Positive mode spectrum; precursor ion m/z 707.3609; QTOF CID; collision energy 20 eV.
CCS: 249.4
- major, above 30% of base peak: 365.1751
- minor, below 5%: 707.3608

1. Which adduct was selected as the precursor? [2M+Na]+
2. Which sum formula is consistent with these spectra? C19H23FN4O
3. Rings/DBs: 10
